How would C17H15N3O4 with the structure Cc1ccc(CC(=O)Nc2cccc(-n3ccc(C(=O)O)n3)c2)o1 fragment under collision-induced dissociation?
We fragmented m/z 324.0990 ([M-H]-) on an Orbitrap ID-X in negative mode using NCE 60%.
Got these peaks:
Ion m/z;rel_int
41.9981;13.7
50.0031;42.2
67.0297;39.3
93.0341;23.0
107.0611;19.1
117.0454;13.6
130.0532;15.5
133.0403;100.0
156.0562;20.1
157.0402;22.5
158.0719;23.1
184.0511;55.1
